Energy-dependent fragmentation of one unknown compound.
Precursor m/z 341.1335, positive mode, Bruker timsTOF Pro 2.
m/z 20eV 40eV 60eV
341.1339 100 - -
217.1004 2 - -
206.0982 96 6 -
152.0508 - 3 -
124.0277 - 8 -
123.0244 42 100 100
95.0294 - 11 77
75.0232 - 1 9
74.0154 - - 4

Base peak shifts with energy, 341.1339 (C16H22FN2O3S+) first, then 123.0244 (C7H4FO+) at the top of the ramp.
Question: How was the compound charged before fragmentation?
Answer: [M+H]+
Question: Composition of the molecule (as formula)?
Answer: C16H21FN2O3S
Question: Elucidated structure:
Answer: O=C(c1ccc(F)cc1)N1CCC(N2CCS(=O)(=O)CC2)CC1
Question: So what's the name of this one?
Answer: 4-[1-(4-fluorobenzoyl)piperidin-4-yl]-1lambda6-thiomorpholine-1,1-dione
